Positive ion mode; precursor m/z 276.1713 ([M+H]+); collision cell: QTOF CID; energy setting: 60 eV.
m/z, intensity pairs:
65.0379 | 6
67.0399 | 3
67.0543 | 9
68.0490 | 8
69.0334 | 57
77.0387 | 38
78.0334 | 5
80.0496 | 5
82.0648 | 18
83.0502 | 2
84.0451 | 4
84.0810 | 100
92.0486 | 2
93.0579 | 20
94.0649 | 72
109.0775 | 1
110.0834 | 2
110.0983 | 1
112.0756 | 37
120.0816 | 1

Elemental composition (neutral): C15H21N3O2. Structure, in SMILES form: C1(c2noc(C3CCN(C(=O)C4CC4)CC3)n2)CCC1. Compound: 4-(3-cyclobutyl-1,2,4-oxadiazol-5-yl)-1-cyclopropanecarbonylpiperidine.
